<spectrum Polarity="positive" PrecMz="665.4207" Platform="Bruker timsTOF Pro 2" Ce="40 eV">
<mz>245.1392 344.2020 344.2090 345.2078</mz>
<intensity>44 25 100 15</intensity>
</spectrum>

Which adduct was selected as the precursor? [2M+Na]+
MolecularFormula: C16H27N5O2
Any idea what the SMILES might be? Cn1cc(CC(=O)NC2CCN(C(=O)NC(C)(C)C)CC2)cn1
